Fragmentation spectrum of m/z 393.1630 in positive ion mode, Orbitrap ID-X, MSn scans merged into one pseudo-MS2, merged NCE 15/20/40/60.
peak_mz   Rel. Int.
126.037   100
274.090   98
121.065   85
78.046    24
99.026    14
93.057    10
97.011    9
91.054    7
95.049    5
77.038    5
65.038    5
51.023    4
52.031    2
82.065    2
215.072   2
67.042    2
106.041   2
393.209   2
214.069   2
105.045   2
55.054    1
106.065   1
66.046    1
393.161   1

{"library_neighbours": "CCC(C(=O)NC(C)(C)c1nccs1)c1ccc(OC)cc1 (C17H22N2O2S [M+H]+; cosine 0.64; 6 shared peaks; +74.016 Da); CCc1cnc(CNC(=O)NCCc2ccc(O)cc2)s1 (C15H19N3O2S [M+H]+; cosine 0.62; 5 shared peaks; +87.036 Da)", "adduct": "[M+H]+", "candidate_formulas": "C23H24N2O2S (-0.3 ppm), C17H27Cl2FN4O (+2.9 ppm), C10H20F4N8O4 (+3.5 ppm), C14H24N4O9 (+3.6 ppm), C28H21FO (-4.9 ppm); 63 CHNOPSFCl formulas within 5 ppm", "formula": "C23H24N2O2S", "groups": "amide; methoxy; aniline nitrogen; benzene ring; thiophene", "smiles": "COc1ccc(CC(=O)NCC(c2cccs2)N2CCc3ccccc32)cc1"}
